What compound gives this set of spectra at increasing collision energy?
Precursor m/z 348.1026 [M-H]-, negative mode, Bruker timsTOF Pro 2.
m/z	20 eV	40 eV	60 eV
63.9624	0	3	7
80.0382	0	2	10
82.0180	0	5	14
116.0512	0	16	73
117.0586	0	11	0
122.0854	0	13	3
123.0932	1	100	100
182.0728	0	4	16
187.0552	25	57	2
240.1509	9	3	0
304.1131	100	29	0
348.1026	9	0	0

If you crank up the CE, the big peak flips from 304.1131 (C15H18N3O2S-) to 123.0932 (C7H11N2-).
Assign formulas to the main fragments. 304.1131 C15H18N3O2S-, 123.0932 C7H11N2-, 122.0854 C7H10N2-, 117.0586 C8H7N-, 116.0512 C8H6N-, 80.0382 C4H4N2-
Chemical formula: C16H19N3O4S
Which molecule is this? 1-{[1-(2-methylpropyl)-1H-imidazol-4-yl]sulfonyl}-2,3-dihydro-1H-indole-7-carboxylic acid
Which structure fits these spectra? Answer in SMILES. c12cccc(C(=O)O)c1N(S(=O)(=O)c1cn(CC(C)C)cn1)CC2
